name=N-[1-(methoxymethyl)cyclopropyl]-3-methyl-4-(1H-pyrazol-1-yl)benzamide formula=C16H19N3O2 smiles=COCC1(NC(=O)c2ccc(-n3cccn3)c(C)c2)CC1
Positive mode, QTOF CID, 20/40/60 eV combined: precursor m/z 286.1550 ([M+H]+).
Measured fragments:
77.039 : 0.02, 89.039 : 0.07
103.055 : 0.05, 104.051 : 0.03
128.063 : 0.02, 130.066 : 0.17
142.054 : 0.05, 155.061 : 0.03
156.069 : 0.05, 157.077 : 0.12
185.072 : 1.00
Ion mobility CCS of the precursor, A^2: 171.4
